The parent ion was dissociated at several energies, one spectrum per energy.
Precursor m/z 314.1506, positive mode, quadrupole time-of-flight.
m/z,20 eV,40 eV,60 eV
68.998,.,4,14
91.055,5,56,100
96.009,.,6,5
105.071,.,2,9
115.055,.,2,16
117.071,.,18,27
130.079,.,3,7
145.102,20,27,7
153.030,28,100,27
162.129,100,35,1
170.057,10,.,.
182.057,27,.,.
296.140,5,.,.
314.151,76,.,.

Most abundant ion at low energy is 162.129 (C11H16N+); at high energy it is 91.055 (C7H7+).
Question: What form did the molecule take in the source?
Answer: [M+H]+
Question: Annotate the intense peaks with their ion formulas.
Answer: 182.057 C7H8N3O3+; 162.129 C11H16N+; 153.030 C6H5N2O3+; 145.102 C11H13+; 117.071 C9H9+; 115.055 C9H7+; 91.055 C7H7+
Question: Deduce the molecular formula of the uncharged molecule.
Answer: C17H19N3O3
Question: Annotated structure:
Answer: Cn1c(=O)[nH]cc(C(=O)N2CCCC2Cc2ccccc2)c1=O
